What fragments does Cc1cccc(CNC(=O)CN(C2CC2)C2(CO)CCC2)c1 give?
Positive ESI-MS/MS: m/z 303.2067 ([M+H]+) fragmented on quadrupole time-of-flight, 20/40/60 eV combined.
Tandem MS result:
+++ over 30%: [105.0706,219.1498]
++ 5 to 30%: [77.0389,79.0545,96.0814,103.0550,245.1653,303.2069]
Collision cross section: 177.9
